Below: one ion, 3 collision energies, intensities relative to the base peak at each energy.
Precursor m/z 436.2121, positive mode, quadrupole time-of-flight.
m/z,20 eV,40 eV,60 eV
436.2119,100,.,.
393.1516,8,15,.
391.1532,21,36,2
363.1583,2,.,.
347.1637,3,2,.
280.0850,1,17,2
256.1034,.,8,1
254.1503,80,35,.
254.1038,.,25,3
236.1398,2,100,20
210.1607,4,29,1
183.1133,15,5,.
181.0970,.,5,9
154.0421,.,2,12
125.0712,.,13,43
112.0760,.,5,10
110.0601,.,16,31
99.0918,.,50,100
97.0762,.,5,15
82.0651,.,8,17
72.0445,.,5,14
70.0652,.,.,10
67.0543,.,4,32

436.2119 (C21H31ClN5O3+) rules the low-energy spectrum, and 99.0918 (C5H11N2+) rules the high-energy one.
Adduct: [M+H]+
Fragments: 391.1532 C19H24ClN4O3+, 280.0850 C13H15ClN3O2+, 236.1398 C12H18N3O2+, 210.1607 C11H20N3O+, 183.1133 C9H15N2O2+, 125.0712 C6H9N2O+, 110.0601 C6H8NO+, 99.0918 C5H11N2+
Formula: C21H30ClN5O3
Smiles: CN(C)C(=O)N1CCC(C(=O)N2CCN(CC(=O)Nc3ccc(Cl)cc3)CC2)CC1
